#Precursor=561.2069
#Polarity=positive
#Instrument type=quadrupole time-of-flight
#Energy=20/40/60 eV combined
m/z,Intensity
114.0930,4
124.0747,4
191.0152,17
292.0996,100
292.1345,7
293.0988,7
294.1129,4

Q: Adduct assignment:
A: [2M+Na]+
Q: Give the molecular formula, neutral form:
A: C13H19NO3S
Q: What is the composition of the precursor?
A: C26H38N2NaO6S2+
Q: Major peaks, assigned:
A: 114.0930 C6H12NO+
Q: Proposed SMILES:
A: O=S(=O)(CCN1CCCC1CO)c1ccccc1
Q: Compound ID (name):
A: [(2S)-1-[2-(benzenesulfonyl)ethyl]pyrrolidin-2-yl]methanol
